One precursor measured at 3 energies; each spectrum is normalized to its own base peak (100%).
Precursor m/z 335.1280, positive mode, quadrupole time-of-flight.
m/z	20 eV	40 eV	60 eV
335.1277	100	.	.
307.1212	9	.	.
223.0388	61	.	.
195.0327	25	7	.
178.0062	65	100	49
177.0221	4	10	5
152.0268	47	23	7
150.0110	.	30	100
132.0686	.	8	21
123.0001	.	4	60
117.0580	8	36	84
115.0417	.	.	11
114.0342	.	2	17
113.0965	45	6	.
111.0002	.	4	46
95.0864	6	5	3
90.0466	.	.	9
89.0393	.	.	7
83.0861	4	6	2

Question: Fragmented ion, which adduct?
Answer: [M+H]+
Question: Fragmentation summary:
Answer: 223.0388 C9H8ClN4O+, 113.0965 C7H13O+, 111.0002 C6H4Cl+
Question: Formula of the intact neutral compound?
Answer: C16H19ClN4O2
Question: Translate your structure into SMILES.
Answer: CCCC1(NC(=O)c2cn(-c3ccccc3Cl)nn2)CCOC1
